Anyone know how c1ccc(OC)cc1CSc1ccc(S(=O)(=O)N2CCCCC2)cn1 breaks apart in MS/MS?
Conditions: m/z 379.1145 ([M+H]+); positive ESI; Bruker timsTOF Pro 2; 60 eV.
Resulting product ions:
121.0657[100.0] (C8H9O+) | 91.0550[64.9] (C7H7+) | 77.0394[17.2] (C6H5+) | 78.0471[12.2] (C6H6+) | 106.0423[8.6] (C7H6O+)
Collision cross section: 189.2
